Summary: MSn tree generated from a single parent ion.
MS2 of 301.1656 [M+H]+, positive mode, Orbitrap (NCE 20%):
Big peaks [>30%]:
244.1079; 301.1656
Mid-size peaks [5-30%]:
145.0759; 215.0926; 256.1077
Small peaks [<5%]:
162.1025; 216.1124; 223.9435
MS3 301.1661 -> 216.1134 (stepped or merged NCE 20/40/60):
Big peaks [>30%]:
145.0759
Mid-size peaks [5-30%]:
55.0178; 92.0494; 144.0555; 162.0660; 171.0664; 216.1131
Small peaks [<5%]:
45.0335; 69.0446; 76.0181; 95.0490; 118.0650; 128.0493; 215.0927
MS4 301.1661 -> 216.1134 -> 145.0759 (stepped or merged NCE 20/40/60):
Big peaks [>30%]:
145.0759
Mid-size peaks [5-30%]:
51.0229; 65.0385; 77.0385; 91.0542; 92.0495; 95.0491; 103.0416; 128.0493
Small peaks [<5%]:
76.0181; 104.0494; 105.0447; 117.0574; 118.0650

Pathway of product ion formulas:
C16H21N4O2+ -(C4H7NO)-> C12H14N3O+ -(C3H5NO)-> C9H9N2+
Question: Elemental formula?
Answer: C16H20N4O2
Question: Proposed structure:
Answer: CCN1CC(C(=O)NCc2nc3ccccc3n2C)CC1=O
